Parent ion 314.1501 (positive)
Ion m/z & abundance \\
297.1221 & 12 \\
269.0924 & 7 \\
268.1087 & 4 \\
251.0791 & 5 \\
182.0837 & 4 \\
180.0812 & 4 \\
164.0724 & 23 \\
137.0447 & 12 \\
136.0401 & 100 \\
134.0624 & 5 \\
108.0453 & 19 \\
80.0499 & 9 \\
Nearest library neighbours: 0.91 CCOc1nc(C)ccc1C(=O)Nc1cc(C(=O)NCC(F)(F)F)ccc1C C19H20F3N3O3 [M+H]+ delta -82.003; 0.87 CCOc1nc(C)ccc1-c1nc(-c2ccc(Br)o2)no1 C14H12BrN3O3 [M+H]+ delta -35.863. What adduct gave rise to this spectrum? [M+H]+. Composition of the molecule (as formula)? C17H19N3O3. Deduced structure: CCOc1nc(C)ccc1C(=O)Nc1cc(C(N)=O)ccc1C. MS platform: Bruker timsTOF Pro 2. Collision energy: 20/40/60 eV combined. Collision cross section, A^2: 181.8.
